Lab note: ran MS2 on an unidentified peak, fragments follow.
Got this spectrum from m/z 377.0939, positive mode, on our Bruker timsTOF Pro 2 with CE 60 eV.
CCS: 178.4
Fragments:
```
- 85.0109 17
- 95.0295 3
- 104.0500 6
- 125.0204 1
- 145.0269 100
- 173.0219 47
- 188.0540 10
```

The [M+H]+ assignment implies a neutral mass of 377.0939 - 1.0073 = 376.0866 Da.
Mass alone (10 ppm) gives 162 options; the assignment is C19H15F3N2OS, error +2.4 ppm, RDBE 12.
Fragment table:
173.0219 C8H4F3O+, loss of C11H12N2S
145.0269 C7H4F3+, loss of C12H12N2OS
104.0500 C7H6N+, loss of C12H10F3NOS
Which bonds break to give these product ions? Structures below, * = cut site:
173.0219 *C(=O)c1ccccc1C(F)(F)F
145.0269 *c1ccccc1C(F)(F)F
Compound: O=C(NCCc1csc(-c2ccccc2)n1)c1ccccc1C(F)(F)F; Formula: C19H15F3N2OS
